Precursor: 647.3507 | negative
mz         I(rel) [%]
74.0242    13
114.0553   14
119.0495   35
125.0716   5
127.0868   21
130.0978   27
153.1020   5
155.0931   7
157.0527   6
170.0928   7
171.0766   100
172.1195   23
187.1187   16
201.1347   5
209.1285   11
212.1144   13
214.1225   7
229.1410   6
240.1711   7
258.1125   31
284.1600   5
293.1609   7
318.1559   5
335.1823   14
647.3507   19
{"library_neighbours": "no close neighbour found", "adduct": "[M-H]-", "formula": "C30H48N8O8", "fragments": "258.1125 C15H16NO3-, 240.1711 C12H22N3O2-, 229.1410 C8H17N6O2-, 155.0931 C6H11N4O-, 74.0242 C2H4NO2-", "class": "Organic Polymers > Polypeptides", "smiles": "CC(C)CC(NC(=O)C(Cc1ccc(O)cc1)NC(=O)C(N)CCCN=C(N)N)C(=O)N1CCCC1C(=O)NC(C(=O)O)C(C)O", "name": "proctolin", "instrument": "Orbitrap ID-X", "collision_energy": "stepped or merged NCE 20/45/60"}
